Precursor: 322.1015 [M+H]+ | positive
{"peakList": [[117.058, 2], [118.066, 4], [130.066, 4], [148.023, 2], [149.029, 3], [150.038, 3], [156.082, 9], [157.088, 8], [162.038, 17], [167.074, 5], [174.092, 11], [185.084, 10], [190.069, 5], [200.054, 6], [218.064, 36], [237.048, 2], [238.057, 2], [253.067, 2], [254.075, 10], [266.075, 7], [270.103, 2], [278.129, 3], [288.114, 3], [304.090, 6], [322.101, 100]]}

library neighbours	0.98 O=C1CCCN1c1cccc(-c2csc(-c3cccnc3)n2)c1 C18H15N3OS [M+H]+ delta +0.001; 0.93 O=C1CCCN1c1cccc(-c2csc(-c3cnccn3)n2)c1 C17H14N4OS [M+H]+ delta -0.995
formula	C18H15N3OS
fragments	304.090 C18H14N3S+; 266.075 C15H12N3S+; 254.075 C14H12N3S+; 200.054 C12H10NS+; 162.038 C9H8NS+; 130.066 C9H8N+; 118.066 C8H8N+
neutral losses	H2O (water) to 304.090
rdbe	13
smiles	O=C1CCCN1c1cccc(-c2csc(-c3ccccn3)n2)c1
name	1-{3-[2-(pyridin-2-yl)-1,3-thiazol-4-yl]phenyl}pyrrolidin-2-one
instrument	Bruker timsTOF Pro 2
collision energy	40 eV
ccs	173.9
